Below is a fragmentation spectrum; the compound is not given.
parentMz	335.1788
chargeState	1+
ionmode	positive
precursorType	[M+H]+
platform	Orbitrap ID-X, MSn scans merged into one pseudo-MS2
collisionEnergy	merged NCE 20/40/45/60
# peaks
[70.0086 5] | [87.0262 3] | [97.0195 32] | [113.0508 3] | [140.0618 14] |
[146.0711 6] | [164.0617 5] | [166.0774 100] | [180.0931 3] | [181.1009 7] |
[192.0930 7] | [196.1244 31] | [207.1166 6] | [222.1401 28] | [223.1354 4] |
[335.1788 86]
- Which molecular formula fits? C16H20F2N6
- Compound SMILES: CC(C)(C)c1ncnc(N2CCN(c3ncncc3F)CC2)c1F
